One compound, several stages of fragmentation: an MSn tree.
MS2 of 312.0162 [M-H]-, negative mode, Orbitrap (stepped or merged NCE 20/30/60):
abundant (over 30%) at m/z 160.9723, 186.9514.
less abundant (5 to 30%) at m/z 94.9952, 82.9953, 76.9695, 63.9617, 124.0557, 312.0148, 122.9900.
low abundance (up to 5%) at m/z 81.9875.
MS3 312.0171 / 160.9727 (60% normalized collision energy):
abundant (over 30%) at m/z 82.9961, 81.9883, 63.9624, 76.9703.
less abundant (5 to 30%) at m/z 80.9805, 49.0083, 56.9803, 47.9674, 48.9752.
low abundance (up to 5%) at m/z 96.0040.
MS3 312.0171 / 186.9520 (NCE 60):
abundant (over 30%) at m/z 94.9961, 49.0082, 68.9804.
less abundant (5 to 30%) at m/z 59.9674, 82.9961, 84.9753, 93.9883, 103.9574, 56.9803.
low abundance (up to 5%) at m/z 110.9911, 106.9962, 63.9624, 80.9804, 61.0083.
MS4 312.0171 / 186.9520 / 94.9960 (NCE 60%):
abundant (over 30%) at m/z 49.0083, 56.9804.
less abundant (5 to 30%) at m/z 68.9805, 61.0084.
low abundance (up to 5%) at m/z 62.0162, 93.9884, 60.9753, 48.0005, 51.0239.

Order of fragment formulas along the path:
C13H11FNO3S2-, minus C8H6FNO gives C5H5O2S2-
C13H11FNO3S2-, minus C7H8FN gives C6H3O3S2-
Which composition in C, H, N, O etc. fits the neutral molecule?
C13H12FNO3S2
Inferred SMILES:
Cc1ccc(F)cc1NC(=O)CS(=O)(=O)c1cccs1
